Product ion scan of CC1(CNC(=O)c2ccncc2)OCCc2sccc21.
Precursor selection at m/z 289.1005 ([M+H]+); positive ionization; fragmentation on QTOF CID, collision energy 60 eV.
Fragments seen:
77.039 4
78.034 11
79.042 100
80.049 34
91.055 23
96.045 13
97.011 6
111.027 9
123.056 8
134.019 11
135.026 16
153.038 40
